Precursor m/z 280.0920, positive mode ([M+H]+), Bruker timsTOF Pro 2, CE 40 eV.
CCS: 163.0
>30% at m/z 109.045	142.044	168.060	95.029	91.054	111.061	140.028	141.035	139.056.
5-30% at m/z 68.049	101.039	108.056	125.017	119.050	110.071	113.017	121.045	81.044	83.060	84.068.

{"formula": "C13H14FN3OS", "smiles": "Fc1cccc(OCCSc2nnc(C3CC3)[nH]2)c1"}
